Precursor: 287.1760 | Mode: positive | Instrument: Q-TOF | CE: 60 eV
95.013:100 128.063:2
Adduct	[M+H]+
Formula	C17H22N2O2
Rdbe	8
Smiles	N(CC(c1ccccc1)N(CC)CC)C(=O)c1ccco1
